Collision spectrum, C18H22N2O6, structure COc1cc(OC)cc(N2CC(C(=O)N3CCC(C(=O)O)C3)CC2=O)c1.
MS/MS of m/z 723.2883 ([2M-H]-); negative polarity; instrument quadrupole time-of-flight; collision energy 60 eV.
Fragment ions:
82.0293 25
98.0237 128
114.0554 128
152.0712 999
361.1405 491
Collision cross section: 257.1
